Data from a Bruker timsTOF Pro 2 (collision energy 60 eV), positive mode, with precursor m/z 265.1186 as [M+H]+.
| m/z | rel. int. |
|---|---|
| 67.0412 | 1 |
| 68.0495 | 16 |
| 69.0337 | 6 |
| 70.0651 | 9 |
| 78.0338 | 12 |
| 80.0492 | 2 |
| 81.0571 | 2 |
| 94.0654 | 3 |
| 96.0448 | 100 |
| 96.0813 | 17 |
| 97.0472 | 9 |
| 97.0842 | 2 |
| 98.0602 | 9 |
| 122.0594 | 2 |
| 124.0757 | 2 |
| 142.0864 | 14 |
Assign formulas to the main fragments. 96.0813 C6H10N+, 96.0448 C5H6NO+, 68.0495 C4H6N+
m/z 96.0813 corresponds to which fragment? C6H10N+
Which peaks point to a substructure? 70.0651 = pyrrolinium (proline/pyrrolidine immonium)
Determine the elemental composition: C13H16N2O4
Index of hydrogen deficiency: 7
Substructures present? carboxylic acid; amide; pyridine; pyrrolidine
Inferred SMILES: CC(Oc1cccnc1)C(=O)N1CCC(C(=O)O)C1
Record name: 1-[2-(pyridin-3-yloxy)propanoyl]pyrrolidine-3-carboxylic acid
